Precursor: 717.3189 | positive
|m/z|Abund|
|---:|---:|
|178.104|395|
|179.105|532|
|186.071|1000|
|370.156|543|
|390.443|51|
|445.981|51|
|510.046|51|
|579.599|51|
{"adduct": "[2M+Na]+", "formula": "C18H22FN3O3", "instrument": "Bruker timsTOF Pro 2", "collision_energy": "60 eV", "ccs": "258.3"}
